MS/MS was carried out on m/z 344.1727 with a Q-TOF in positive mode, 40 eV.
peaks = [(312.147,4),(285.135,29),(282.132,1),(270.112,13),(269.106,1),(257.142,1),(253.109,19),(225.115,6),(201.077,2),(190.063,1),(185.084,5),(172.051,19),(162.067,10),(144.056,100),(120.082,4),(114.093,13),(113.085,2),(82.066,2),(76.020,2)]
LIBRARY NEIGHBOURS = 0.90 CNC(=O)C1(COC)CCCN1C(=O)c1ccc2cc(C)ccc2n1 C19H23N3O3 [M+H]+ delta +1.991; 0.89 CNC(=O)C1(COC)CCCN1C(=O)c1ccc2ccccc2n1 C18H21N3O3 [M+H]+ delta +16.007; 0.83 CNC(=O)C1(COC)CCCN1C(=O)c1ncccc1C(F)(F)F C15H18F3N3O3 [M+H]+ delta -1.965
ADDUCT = [M+H]+
FORMULA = C17H21N5O3
FRAGMENTS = 285.135 C15H17N4O2+, 253.109 C14H13N4O+, 144.056 C8H6N3+
SMILES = CNC(=O)C1(COC)CCCN1C(=O)c1cc(-n2cccn2)ccn1
NAME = 2-(methoxymethyl)-N-methyl-1-[4-(1H-pyrazol-1-yl)pyridine-2-carbonyl]pyrrolidine-2-carboxamide
